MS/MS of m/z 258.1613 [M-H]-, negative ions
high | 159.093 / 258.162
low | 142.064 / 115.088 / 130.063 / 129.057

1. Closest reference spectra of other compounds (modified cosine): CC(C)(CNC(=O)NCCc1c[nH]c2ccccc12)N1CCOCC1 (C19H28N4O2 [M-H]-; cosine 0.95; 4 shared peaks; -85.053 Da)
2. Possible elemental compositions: C15H21N3O (+0.4 ppm), C12H22FN3O2 (-4.0 ppm), C13H26NO2P (-5.9 ppm), C14H26ClNO (-6.6 ppm); 6 CHNOPSFCl formulas within 10 ppm
3. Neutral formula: C15H21N3O
4. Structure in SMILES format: CC(C)CNC(=O)NCCc1cccc2[nH]ccc12
5. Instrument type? Bruker timsTOF Pro 2
6. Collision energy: 20 eV
7. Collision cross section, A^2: 160.4
